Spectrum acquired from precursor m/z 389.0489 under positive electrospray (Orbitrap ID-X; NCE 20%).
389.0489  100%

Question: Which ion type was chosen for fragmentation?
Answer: [M+H]+
Question: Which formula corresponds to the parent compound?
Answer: C18H17BrN2O3
Question: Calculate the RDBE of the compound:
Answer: 11
